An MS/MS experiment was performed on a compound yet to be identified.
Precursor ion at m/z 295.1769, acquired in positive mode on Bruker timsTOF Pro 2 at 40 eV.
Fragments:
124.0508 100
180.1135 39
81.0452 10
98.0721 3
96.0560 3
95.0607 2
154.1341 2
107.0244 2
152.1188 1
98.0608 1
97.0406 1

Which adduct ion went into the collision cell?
[M+H]+
Enter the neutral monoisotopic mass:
294.1692
Elemental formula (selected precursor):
C14H23N4O3+
What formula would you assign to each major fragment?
180.1135 C9H14N3O+; 124.0508 C5H6N3O+; 81.0452 C4H5N2+
m/z 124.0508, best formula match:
C5H6N3O+
Identify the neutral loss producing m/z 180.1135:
C5H9NO2
So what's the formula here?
C14H22N4O3
What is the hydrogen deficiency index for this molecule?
6
Substructures:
carboxylic acid; urea; pyrazole
Write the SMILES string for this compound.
CCCCn1ncc(NC(=O)NC2CC(C(=O)O)C2)c1C
